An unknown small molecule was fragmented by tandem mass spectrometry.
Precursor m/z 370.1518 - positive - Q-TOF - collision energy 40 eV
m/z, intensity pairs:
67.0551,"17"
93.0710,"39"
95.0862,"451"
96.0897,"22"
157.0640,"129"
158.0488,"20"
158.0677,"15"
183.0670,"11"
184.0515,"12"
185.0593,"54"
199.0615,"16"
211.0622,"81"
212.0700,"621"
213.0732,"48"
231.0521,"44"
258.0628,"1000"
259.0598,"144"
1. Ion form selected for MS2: [M+H]+
2. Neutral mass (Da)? 369.1437
3. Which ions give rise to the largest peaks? 258.0628 C11H8N5O3+; 211.0622 C11H7N4O+; 95.0862 C7H11+; 93.0710 C7H9+
4. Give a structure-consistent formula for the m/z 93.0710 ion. C7H9+
5. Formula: C18H19N5O4
6. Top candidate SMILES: O=c1c2cnn(-c3ccccc3[N+](=O)[O-])c2ncn1CC1(O)CCCCC1
